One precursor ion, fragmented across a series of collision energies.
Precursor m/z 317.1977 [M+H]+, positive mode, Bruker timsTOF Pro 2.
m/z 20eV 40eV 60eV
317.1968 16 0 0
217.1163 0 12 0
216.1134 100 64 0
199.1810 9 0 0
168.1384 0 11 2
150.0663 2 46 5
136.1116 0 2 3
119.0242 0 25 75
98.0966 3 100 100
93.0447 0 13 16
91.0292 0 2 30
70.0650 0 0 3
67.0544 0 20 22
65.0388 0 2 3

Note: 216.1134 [C12H14N3O+] is the top peak at low CE, replaced by 98.0966 [C6H12N+] once the energy is high.
1. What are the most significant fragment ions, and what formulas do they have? 216.1134 C12H14N3O+; 168.1384 C10H18NO+; 150.0663 C7H8N3O+; 119.0242 C6H3N2O+; 98.0966 C6H12N+; 93.0447 C5H5N2+; 91.0292 C5H3N2+; 67.0544 C5H7+
2. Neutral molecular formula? C17H24N4O2
3. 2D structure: COC1CCN(C2CCCC2N(C)C(=O)c2ccc(C#N)[nH]2)C1
